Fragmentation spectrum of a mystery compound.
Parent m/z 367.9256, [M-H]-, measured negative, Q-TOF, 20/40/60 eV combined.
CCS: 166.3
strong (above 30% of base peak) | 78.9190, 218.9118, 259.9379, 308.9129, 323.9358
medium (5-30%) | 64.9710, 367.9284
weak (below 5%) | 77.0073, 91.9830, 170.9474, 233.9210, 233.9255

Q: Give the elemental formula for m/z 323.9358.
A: C9H11BrNO3S2-
Q: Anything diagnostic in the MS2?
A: 78.9190 = bromide
Q: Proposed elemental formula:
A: C10H12BrNO5S2
Q: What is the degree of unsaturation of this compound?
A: 5
Q: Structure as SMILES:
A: CS(=O)CCNS(=O)(=O)c1cc(Br)cc(C(=O)O)c1
Q: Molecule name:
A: 3-bromo-5-[(2-methanesulfinylethyl)sulfamoyl]benzoic acid
